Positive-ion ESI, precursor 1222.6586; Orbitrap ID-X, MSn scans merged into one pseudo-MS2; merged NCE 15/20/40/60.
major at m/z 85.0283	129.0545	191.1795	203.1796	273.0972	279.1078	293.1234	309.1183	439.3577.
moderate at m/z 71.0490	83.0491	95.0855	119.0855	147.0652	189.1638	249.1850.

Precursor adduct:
[M+NH4]+
So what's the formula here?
C59H96O25
What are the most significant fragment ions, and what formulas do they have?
309.1183 C12H21O9+, 293.1234 C12H21O8+, 279.1078 C11H19O8+, 129.0545 C6H9O3+, 85.0283 C4H5O2+
How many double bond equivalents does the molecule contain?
12
Superclass/class:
Terpene glycosides
Inferred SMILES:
CC1OC(OC2C(CO)OC(OC(=O)C34CCC(C)(C)CC3C3=CCC5C6(C)CCC(OC7OCC(O)C(O)C7OC7OC(CO)C(O)C(O)C7OC7OC(C)C(O)C(O)C7O)C(C)(C)C6CCC5(C)C3(C)CC4)C(O)C2O)C(O)C(O)C1O
